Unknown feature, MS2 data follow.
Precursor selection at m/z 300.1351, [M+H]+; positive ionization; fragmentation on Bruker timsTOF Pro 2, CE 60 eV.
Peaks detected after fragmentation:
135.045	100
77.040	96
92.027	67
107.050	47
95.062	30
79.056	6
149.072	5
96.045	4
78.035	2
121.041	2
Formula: C16H17N3O3
Smiles: COc1ccc(C(=O)NCCC(=O)Nc2cccnc2)cc1
